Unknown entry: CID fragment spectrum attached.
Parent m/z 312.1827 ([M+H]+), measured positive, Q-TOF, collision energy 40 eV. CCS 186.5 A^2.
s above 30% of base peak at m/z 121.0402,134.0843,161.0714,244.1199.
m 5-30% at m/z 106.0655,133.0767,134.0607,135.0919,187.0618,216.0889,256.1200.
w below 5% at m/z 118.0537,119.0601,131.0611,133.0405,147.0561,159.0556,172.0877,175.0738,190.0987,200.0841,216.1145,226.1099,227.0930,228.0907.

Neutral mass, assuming [M+H]+: 312.1827 - 1.0073 = 311.1754 Da.
Within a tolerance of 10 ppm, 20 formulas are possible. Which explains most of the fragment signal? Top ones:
C17H21N5O +2.6 ppm, 100%
C15H26N3O2P -2.7 ppm, 95%
C12H21F4N5 +6.8 ppm, 68%
In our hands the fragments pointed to C17H21N5O: +2.6 ppm, RDBE 10.
Main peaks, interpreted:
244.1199 C12H14N5O+, loss of C5H8
161.0714 C9H9N2O+, loss of C8H13N3
134.0843 C8H10N2+, loss of C9H12N3O
133.0767 C8H9N2+, loss of C9H13N3O
121.0402 C6H5N2O+, loss of C11H17N3
Thus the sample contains 6-(cyclopropylamino)-N-[1-(1-cyclopropylethyl)-1H-pyrazol-4-yl]pyridine-3-carboxamide (C17H21N5O), drawn as CC(C1CC1)n1cc(NC(=O)c2ccc(NC3CC3)nc2)cn1.
